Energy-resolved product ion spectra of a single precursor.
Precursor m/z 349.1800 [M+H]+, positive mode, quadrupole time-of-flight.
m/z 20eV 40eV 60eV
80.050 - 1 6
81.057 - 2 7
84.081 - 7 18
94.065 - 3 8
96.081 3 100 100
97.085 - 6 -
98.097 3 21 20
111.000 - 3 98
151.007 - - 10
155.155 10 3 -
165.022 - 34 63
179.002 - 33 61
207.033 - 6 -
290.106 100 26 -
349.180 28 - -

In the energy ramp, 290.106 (C15H17ClN3O+) starts as the base peak and 96.081 (C6H10N+) ends as it.
Predicted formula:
C18H25ClN4O
Any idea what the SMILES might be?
n1c(-c2cccc(Cl)c2)noc1CCN1CCCC(NC(C)C)C1
